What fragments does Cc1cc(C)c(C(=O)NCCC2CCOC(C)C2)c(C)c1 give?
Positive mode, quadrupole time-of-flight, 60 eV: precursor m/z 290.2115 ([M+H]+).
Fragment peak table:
(77.0386 0.223) = C6H5+
(79.0544 0.138) = C6H7+
(91.0547 0.913) = C7H7+
(93.0702 0.096) = C7H9+
(103.0544 0.213) = C8H7+
(104.0621 0.241) = C8H8+
(115.0549 0.111) = C9H7+
(117.0702 0.272) = C9H9+
(119.0860 1.000) = C9H11+
(147.0808 0.146) = C10H11O+
Collision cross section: 176.1
